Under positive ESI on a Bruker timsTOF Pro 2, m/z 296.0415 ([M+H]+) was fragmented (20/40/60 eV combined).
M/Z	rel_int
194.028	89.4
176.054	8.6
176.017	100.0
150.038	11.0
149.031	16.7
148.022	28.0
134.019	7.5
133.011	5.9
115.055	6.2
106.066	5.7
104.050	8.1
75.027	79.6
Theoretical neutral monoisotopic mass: 295.0337. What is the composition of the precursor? C13H14NO3S2+. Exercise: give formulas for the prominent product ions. 194.028 C9H8NO2S+, 176.017 C9H6NOS+, 75.027 C3H7S+. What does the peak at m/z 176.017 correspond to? C9H6NOS+. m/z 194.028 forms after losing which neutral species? C4H6OS. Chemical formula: C13H13NO3S2. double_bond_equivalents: 8. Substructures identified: carboxylic acid, amide, thioether, benzene ring, thiophene. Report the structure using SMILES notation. CSC(C)C(=O)Nc1ccc2sc(C(=O)O)cc2c1. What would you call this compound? 5-[2-(methylsulfanyl)propanamido]-1-benzothiophene-2-carboxylic acid.
